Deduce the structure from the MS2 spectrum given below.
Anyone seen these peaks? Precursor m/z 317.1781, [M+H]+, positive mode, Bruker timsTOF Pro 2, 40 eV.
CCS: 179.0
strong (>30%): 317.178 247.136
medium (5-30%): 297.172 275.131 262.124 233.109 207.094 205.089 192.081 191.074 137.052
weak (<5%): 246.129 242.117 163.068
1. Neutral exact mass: 316.1699
2. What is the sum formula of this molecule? C17H21FN4O
3. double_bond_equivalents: 9
4. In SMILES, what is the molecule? n1nc2n(c1-c1ccc(F)c(NC(=O)CCC)c1)CCCCC2
5. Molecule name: N-(2-fluoro-5-{5H,6H,7H,8H,9H-[1,2,4]triazolo[4,3-a]azepin-3-yl}phenyl)butanamide
